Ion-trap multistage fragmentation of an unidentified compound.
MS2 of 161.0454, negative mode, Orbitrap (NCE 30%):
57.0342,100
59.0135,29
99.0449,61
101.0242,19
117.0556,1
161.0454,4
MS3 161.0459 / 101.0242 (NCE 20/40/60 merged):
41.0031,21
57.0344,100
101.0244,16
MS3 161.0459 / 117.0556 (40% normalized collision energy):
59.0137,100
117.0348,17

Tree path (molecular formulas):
C6H9O5-, minus C2H4O2 gives C4H5O3-
C6H9O5-, minus CO2 gives C5H9O3-
{"adduct": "[M-H]-", "formula": "C6H10O5", "class": "Fatty Acyls / Fatty acids and conjugates", "smiles": "CC(O)(CC(=O)O)CC(=O)O", "name": "Meglutol"}
